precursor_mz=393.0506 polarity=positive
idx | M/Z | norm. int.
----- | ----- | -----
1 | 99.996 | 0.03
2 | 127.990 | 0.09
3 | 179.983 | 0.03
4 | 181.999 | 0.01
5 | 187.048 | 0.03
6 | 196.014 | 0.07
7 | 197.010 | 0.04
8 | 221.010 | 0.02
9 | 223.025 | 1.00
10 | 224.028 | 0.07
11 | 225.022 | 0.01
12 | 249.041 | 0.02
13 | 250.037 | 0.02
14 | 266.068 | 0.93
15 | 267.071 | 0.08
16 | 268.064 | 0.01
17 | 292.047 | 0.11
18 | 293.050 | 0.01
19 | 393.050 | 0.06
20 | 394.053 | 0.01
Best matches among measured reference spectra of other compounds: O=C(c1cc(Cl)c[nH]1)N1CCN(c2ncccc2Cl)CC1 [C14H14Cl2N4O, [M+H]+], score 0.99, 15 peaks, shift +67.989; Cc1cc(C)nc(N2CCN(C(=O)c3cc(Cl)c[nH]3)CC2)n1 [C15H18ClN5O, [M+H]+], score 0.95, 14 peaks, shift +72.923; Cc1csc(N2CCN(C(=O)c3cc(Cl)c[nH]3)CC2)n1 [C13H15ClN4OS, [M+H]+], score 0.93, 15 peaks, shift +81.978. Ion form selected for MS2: [M+H]+. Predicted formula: C15H13Cl2F3N4O. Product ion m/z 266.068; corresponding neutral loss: C5H2ClNO. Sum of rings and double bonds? 9. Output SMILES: O=C(c1cc(Cl)c[nH]1)N1CCN(c2ncc(C(F)(F)F)cc2Cl)CC1. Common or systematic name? 1-(4-chloro-1H-pyrrole-2-carbonyl)-4-[3-chloro-5-(trifluoromethyl)pyridin-2-yl]piperazine. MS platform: Bruker timsTOF Pro 2. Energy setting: stepped 20/40/60 eV. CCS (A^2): 181.2.
